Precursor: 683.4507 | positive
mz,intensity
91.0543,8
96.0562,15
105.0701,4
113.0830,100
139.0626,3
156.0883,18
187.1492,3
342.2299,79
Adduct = [2M+H]+
Neutral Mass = 341.2216
Formula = C19H27N5O
Precursor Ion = C38H55N10O2+
Fragments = 342.2299 C19H28N5O+; 187.1492 C14H19+; 156.0883 C5H10N5O+; 113.0830 C4H9N4+; 105.0701 C8H9+; 96.0562 C4H6N3+; 91.0543 C7H7+
Diagnostic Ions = 91.0543 = benzyl/tropylium
Name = 1-(2-cyclohexyl-1-phenylethyl)-3-[(1-methyl-1H-1,2,4-triazol-3-yl)methyl]urea
Smiles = Cn1cnc(CNC(=O)NC(CC2CCCCC2)c2ccccc2)n1
Instrument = Bruker timsTOF Pro 2
Collision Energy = stepped 20/40/60 eV
Ccs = 272.5
